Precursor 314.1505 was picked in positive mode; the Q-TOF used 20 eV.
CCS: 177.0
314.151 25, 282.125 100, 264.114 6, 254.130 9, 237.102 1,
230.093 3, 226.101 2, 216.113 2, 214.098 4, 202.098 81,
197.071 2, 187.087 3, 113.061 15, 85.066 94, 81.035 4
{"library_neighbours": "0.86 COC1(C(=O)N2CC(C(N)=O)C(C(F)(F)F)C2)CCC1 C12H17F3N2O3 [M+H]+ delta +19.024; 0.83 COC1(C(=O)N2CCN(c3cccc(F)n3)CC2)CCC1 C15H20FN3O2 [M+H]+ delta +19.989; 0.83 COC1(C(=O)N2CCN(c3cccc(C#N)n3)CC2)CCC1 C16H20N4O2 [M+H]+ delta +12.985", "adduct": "[M+H]+", "formula": "C17H19N3O3", "groups": "lactam, methoxy, benzene ring", "smiles": "COC1(c2nc(-c3cccc(N4CCCC4=O)c3)no2)CCC1"}
